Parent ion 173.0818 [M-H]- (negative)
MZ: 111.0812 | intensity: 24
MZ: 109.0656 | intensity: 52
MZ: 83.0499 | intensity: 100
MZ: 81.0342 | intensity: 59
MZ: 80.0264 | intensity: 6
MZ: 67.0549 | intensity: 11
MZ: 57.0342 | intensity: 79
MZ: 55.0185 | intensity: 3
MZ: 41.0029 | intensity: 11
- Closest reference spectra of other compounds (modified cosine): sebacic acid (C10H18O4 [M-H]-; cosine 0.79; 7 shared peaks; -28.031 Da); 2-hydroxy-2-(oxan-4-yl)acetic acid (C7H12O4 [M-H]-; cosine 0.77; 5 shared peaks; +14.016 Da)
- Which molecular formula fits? C8H14O4
- Annotated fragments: 111.0812 C7H11O-; 109.0656 C7H9O-; 83.0499 C5H7O-; 81.0342 C5H5O-; 57.0342 C3H5O-
- Chemotaxonomic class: Lipids and lipid-like molecules > Fatty Acyls > Fatty acids and conjugates
- Which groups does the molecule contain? carboxylic acid
- Propose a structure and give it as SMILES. OC(=O)CCCCCCC(=O)O
- Name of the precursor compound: Octanedioic acid
- Anyone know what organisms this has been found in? Stellaria dichotoma, Rhodiola sacra and others
- Instrument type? Orbitrap ID-X
- CE: NCE 60%
